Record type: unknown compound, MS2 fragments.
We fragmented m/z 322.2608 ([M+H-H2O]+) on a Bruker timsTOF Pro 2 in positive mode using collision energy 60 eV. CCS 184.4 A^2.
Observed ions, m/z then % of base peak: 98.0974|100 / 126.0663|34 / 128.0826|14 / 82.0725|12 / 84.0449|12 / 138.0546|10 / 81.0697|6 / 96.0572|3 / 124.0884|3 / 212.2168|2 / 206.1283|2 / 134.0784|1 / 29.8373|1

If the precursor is [M+H-H2O]+, then M = 322.2608 + 17.0033 = 339.2641 Da.
Candidates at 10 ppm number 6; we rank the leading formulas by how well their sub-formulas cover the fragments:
C17H33N5O2 +2.0 ppm, 93%
C14H34FN5O3 -1.4 ppm, 54%
Record: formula C17H33N5O2; mass accuracy +2.0 ppm; RDBE 4; chosen by fragment support.
Subformula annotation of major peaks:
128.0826 C5H10N3O+, loss of C12H22N2
126.0663 C5H8N3O+, loss of C12H24N2
98.0974 C6H12N+, loss of C11H20N4O
96.0572 C4H6N3+, loss of C13H26N2O
84.0449 C4H6NO+, loss of C13H26N4
81.0697 C6H9+, loss of C11H23N5O
Structure: NCC(CNC(=O)C1(N)CCCCC1)NC(=O)C1(N)CCCCC1 (C17H33N5O2).
